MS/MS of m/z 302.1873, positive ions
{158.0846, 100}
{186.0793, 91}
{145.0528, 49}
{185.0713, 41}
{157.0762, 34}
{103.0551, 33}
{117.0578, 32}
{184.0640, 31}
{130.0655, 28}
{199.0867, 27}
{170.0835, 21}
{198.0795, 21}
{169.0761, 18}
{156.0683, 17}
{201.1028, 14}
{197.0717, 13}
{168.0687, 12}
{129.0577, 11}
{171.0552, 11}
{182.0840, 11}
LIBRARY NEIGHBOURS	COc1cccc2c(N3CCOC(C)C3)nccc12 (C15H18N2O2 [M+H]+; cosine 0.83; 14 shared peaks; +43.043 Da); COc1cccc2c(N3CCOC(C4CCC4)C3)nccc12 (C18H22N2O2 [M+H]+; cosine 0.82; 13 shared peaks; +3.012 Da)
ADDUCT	[M+H]+
FORMULA	C17H23N3O2
FRAGMENTS	186.0793 C11H10N2O+; 185.0713 C11H9N2O+; 184.0640 C11H8N2O+; 158.0846 C10H10N2+; 157.0762 C10H9N2+; 145.0528 C9H7NO+; 130.0655 C9H8N+; 117.0578 C8H7N+
RDBE	8
SMILES	COc1cccc2c(N3CCOC(CN(C)C)C3)nccc12
INSTRUMENT	Bruker timsTOF Pro 2
COLLISION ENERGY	60 eV
CCS	168.7
